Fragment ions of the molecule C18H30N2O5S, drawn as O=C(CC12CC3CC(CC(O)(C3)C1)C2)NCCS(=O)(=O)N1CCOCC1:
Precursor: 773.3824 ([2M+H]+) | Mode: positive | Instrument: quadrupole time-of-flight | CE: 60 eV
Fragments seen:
300.1270 100 C14H22NO4S+
282.1170 53 C14H20NO3S+
88.0767 41 C4H10NO+
195.0806 18
151.1125 11 C10H15O+
150.0225 5 C4H8NO3S+
193.1239 3 C12H17O2+
Ion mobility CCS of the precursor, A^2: 272.4
